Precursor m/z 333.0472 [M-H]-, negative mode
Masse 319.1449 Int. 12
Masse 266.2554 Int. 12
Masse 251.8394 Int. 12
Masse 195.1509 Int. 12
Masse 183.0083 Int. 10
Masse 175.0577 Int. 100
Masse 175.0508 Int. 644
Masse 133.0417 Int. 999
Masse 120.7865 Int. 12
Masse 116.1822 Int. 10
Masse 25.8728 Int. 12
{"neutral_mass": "334.0543", "formula": "C16H15ClN2O2S", "rdbe": "10", "smiles": "CSc1ccc(Cl)c(C(=O)Nc2cccc(NC(C)=O)c2)c1", "instrument": "Bruker timsTOF Pro 2", "collision_energy": "40 eV", "ccs": "187.5"}
